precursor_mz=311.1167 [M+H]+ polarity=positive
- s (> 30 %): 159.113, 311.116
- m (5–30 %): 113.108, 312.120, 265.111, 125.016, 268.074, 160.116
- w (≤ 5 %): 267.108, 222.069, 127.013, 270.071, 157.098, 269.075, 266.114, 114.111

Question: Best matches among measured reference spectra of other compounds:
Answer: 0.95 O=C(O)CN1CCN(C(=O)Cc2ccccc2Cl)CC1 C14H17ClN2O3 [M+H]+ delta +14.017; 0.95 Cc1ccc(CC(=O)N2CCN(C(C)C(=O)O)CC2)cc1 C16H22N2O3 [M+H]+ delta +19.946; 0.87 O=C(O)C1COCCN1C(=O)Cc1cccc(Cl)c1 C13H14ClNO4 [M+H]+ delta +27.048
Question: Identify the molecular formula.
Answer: C15H19ClN2O3
Question: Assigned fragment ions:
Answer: 268.074 C13H15ClNO3+, 265.111 C14H18ClN2O+, 222.069 C12H13ClNO+, 159.113 C7H15N2O2+, 125.016 C7H6Cl+, 113.108 C6H13N2+
Question: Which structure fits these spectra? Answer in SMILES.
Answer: CC(C(=O)O)N1CCN(C(=O)Cc2ccccc2Cl)CC1
Question: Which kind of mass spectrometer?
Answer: Bruker timsTOF Pro 2
Question: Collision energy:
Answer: 20 eV
Question: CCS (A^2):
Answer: 169.9
